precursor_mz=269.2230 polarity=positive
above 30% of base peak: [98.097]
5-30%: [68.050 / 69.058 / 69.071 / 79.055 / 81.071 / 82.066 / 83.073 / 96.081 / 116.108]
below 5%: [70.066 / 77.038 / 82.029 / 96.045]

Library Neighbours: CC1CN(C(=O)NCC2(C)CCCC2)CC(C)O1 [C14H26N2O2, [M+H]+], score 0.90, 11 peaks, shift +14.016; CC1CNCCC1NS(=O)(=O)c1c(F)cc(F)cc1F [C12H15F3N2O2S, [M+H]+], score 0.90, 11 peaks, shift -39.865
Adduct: [M+H]+
Neutral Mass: 268.2151
Candidate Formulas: C15H28N2O2 (+2.4 ppm), C8H25FN8O (+8.2 ppm)
Formula: C15H28N2O2
Diagnostic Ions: 70.066 = pyrrolinium (proline/pyrrolidine immonium)
Smiles: CC(O)C1CCN(C(=O)NC2CCC(C)(C)CC2)C1
Instrument: Bruker timsTOF Pro 2
Collision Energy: 60 eV
Ccs: 171.3
